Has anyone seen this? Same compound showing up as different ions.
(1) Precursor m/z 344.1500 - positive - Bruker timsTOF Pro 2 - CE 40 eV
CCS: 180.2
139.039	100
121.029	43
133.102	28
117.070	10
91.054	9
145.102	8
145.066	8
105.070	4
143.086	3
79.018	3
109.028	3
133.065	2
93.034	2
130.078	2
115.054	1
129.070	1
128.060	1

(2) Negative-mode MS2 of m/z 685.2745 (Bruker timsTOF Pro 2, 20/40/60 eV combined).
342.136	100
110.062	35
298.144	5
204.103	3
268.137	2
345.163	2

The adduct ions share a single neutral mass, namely 343.1427 from 344.1500 as [M+H]+, 343.1409 from 685.2745 as [2M-H]-.
- what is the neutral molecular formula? C19H21NO5
- Major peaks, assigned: from the [2M-H]- precursor, 342.136 C19H20NO5-, 298.144 C18H20NO3-, 204.103 C12H14NO2-, 110.062 C6H8NO-
- Inferred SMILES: C(NC(=O)C1CCCOC1c1ccccc1)c1cc(C(=O)O)c(C)o1
